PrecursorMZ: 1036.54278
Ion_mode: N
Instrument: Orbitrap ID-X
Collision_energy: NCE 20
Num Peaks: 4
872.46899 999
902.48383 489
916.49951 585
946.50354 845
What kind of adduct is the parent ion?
[M+HCOO]-
State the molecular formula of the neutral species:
C44H73N13O13
Q: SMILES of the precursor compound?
CC(=O)NC(C(=O)NC(CO)C(=O)NC1CCNC(=O)C(C(C)O)NC(=O)C(CCN)NC(=O)C(CCN)NC(=O)C(CC(C)C)NC(=O)C(Cc2ccccc2)NC(=O)C(CCN)NC1=O)C(C)O
